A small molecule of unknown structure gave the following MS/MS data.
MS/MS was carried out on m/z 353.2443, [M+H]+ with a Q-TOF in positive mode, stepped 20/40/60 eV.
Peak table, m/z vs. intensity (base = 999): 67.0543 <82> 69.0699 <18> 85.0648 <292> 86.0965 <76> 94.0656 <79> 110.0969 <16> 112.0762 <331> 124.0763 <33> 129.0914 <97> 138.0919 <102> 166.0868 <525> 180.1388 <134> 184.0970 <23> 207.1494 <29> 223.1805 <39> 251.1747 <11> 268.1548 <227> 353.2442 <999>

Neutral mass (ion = [M+H]+): 353.2443 - 1.0073 = 352.2370 Da.
The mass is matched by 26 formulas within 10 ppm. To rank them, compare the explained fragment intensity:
C19H32N2O4 +2.3 ppm, 98%
C15H28N8O2 +9.9 ppm, 88%
C17H29FN6O -4.7 ppm, 59%
C13H33N6O3P +5.2 ppm, 58%
C17H34F2N2OS +2.9 ppm, 50%
Best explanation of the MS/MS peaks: C19H32N2O4 (+2.3 ppm, RDBE 5).
Consistent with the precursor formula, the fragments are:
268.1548 C14H22NO4+, loss of piperidine (C5H11N)
180.1388 C11H18NO+, loss of C8H15NO3
166.0868 C9H12NO2+, loss of C10H21NO2
138.0919 C8H12NO+, loss of C11H21NO3
129.0914 C7H13O2+, loss of C12H20N2O2
112.0762 C6H10NO+, loss of C13H23NO3
94.0656 C6H8N+, loss of C13H25NO4
85.0648 C5H9O+, loss of C14H24N2O3
67.0543 C5H7+, loss of C14H26N2O4
Fragment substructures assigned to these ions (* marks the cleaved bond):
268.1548 *C(=O)C1CCC(NC(=O)C(C)OCC2CCCO2)C1
180.1388 *C1CCC(C(=O)N2CCCCC2)C1
166.0868 *C(=O)C1CCC(NC(=O)C(*)C)C1
129.0914 *C(C)OCC1CCCO1
These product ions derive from CC(OCC1CCCO1)C(=O)NC1CCC(C(=O)N2CCCCC2)C1, molecular formula C19H32N2O4.
